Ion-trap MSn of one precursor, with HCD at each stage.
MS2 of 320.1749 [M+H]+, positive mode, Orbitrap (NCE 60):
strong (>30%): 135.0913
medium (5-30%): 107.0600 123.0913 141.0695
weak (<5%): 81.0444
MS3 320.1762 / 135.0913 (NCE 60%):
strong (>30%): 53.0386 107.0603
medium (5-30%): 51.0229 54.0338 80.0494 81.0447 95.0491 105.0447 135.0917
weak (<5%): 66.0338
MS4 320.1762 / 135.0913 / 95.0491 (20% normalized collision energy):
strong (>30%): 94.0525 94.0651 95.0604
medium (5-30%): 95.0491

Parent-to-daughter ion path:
C20H22N3O+, minus C12H11NO gives C8H11N2+
{"formula": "C20H21N3O", "smiles": "O=C(Cc1cccc2ccccc12)NCc1cnn2c1CCCC2"}
